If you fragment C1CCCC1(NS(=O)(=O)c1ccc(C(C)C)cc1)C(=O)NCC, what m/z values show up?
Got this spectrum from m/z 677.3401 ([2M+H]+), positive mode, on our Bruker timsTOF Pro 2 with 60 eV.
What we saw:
strong (>30%): 84.0807 [C5H10N+] 140.1080 [C8H14NO+] 183.0485 [C9H11O2S+] 266.1215 [C14H20NO2S+]
medium (5-30%): 72.0447 [C3H6NO+] 119.0881 293.1694 [C16H25N2OS+]
Collision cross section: 265.3
